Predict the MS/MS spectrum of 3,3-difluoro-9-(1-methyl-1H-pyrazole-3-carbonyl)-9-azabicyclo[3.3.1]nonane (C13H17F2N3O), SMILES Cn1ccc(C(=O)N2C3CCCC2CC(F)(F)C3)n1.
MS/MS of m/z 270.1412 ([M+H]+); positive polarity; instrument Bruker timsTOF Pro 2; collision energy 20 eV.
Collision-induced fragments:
- 270.142|100 (C13H18F2N3O+)
- 109.040|64 (C5H5N2O+)
- 250.136|58 (C13H17FN3O+)
- 230.130|10 (C13H16N3O+)
- 126.066|4 (C5H8N3O+)
- 125.076|2 (C8H10F+)
